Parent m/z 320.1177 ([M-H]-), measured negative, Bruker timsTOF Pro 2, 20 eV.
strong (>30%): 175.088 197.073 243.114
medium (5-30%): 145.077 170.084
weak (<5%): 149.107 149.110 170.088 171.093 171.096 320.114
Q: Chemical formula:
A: C16H20ClN3O2
Q: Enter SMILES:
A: CCNc1cc(C)ccc1NC(=O)CCc1c(C)noc1Cl
